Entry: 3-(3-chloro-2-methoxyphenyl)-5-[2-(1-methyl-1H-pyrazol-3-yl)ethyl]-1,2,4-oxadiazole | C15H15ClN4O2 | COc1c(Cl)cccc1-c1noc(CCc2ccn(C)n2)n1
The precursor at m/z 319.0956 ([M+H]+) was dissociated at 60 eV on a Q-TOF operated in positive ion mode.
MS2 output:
BEGIN PEAKS
68.0502 (21)
82.0658 (23)
83.0612 (32)
95.0609 (1000)
109.0764 (231)
END PEAKS
